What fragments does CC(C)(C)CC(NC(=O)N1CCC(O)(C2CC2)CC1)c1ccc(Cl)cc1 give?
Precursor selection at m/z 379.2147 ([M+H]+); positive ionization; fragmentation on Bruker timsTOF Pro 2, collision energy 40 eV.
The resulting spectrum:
mz_values <- c(73.040, 82.065, 95.086, 107.086, 124.113, 125.016, 139.032, 167.119)
intensity_values <- c(8, 12, 28, 16, 48, 100, 58, 54)
CCS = 286.6
